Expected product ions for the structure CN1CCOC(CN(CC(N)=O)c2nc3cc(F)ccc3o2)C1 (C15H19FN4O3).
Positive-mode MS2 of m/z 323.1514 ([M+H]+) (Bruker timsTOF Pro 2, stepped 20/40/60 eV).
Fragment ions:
323.1524 [100] / 112.0761 [43] / 179.0620 [15] / 165.0465 [11] / 114.0916 [10] / 138.0354 [9] / 278.1303 [6] / 266.0937 [5] /
306.1248 [4] / 72.0810 [4] / 70.0657 [3] / 111.0244 [3]
Collision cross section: 169.9
